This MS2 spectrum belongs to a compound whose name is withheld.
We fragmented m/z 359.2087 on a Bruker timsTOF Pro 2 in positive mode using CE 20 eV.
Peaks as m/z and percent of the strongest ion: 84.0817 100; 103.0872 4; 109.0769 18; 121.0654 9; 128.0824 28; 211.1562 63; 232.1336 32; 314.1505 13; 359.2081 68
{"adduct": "[M+H]+", "precursor_ion": "C19H27N4O3+", "neutral_losses": "C2H7N (dimethylamine or ethylamine) to 314.1505", "diagnostic_ions": "121.0654 = methoxybenzyl; 84.0817 = tetrahydropyridinium (piperidine type)", "formula": "C19H26N4O3", "groups": "amide; methoxy; tertiary amine; benzene ring; piperidine", "smiles": "COc1ccc(CC(=O)N2CCCCC2c2nnc(CN(C)C)o2)cc1"}
